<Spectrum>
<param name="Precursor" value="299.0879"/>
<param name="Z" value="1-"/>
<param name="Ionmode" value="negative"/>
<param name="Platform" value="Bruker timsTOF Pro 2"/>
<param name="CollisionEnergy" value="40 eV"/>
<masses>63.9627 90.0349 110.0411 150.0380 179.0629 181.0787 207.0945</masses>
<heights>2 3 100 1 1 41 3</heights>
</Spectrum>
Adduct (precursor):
[M-H]-
Formula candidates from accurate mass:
C13H17FN2O3S (+2.6 ppm), C11H22FO4PS (-2.9 ppm), C10H15F3N2O5 (+6.2 ppm), C21H16S (-7.0 ppm); 47 CHNOPSFCl formulas within 10 ppm
Q: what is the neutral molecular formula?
C13H17FN2O3S
Deduce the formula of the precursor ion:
C13H16FN2O3S-
Label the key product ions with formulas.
181.0787 C9H10FN2O-, 110.0411 C6H5FN-, 90.0349 C6H4N-
Notes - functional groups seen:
amide; sulfone; tertiary amine; benzene ring; aryl fluoride
Structure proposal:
CN(CC(=O)Nc1cccc(F)c1)C1CCS(=O)(=O)C1
